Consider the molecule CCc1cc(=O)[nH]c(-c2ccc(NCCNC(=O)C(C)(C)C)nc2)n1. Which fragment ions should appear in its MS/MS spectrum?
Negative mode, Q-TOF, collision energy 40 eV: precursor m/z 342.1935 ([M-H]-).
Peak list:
{100.0761/7 [C5H10NO-], 118.0413/9, 121.0417/5 [C6H5N2O-], 186.0674/7 [C10H8N3O-], 188.0827/2 [C10H10N3O-], 199.0745/3, 213.0781/37 [C11H9N4O-], 215.0935/100 [C11H11N4O-], 227.0938/10 [C12H11N4O-], 241.1088/30 [C13H13N4O-], 342.1931/32 [C18H24N5O2-]}
